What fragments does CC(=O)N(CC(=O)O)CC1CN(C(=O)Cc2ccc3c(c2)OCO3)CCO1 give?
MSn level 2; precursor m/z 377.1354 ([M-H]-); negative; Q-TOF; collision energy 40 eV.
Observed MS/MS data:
{72.0465(27) C3H6NO-|107.0508(7) C7H7O-|132.0215(10) C8H4O2-|133.0298(8) C8H5O2-|135.0450(12) C8H7O2-|161.0247(22) C9H5O3-|173.0931(100) C7H13N2O3-|215.1040(8) C9H15N2O4-}
